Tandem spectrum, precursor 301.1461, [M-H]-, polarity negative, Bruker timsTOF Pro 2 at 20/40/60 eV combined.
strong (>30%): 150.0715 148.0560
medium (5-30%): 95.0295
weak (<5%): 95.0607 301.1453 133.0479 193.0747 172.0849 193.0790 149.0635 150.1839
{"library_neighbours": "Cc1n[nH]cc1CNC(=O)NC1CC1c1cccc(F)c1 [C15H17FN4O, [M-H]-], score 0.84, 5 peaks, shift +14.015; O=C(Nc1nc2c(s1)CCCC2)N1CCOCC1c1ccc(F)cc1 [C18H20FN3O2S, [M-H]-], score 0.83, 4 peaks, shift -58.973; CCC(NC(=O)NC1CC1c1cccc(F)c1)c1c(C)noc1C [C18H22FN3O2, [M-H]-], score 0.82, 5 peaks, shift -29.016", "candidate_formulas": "C16H27FS2 (-1.5 ppm), C12H24F2O6 (-2.4 ppm), C16H19FN4O (-3.0 ppm), C19H23FS (+9.7 ppm); 25 CHNOPSFCl formulas within 10 ppm", "formula": "C16H19FN4O", "fragments": "150.0715 C9H9FN-, 148.0560 C9H7FN-, 95.0607 C5H7N2-, 95.0295 C6H4F-", "rdbe": "9", "smiles": "Cn1nccc1CCNC(=O)NC1CC1c1cccc(F)c1"}
